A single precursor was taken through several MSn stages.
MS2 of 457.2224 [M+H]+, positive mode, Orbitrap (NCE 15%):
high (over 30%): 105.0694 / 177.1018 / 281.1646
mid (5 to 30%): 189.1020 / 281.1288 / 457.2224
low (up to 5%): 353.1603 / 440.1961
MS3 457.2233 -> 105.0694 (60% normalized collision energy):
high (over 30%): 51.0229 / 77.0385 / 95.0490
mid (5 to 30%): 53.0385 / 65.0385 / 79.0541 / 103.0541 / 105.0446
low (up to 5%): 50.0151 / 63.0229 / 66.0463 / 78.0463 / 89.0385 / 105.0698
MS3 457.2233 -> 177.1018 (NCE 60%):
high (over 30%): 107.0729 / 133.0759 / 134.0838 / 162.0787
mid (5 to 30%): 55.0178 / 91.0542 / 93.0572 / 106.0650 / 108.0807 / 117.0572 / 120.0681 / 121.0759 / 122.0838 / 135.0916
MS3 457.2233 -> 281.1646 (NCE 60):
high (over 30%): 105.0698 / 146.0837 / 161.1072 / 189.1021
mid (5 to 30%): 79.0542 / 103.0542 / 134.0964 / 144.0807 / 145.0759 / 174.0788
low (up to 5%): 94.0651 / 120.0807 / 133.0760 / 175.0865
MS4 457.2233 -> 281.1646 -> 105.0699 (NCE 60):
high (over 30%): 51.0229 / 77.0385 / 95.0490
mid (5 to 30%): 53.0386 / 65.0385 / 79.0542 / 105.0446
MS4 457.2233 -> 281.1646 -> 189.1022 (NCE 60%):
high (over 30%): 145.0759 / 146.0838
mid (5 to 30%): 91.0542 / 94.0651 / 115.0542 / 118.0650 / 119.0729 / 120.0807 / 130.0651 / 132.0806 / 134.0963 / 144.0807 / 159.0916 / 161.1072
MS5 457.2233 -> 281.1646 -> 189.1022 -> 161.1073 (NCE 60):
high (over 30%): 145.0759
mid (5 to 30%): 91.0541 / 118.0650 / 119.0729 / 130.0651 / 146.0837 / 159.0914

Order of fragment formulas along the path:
C27H29N4O3+ -(C19H20N4O3)-> C8H9+
C27H29N4O3+ -(C17H16N2O2)-> C10H13N2O+
1. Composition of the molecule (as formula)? C27H28N4O3
2. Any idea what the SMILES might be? Cc1ccc(CNC(=O)c2cccc(CNC(=O)Nc3ccc4c(c3)CCC(=O)N4C)c2)cc1
